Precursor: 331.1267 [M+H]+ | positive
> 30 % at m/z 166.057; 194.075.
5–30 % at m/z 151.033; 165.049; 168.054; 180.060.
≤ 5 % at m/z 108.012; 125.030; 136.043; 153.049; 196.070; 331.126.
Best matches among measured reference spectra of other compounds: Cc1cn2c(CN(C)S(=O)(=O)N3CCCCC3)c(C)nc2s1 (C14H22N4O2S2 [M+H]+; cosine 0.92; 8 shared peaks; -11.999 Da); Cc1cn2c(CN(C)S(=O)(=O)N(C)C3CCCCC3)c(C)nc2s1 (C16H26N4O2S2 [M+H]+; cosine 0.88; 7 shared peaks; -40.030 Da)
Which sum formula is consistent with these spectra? C13H22N4O2S2
Identify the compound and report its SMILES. CCN(CC)S(=O)(=O)N(C)Cc1c(C)nc2sc(C)cn12
Which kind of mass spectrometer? Bruker timsTOF Pro 2
Collision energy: 40 eV
CCS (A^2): 172.3
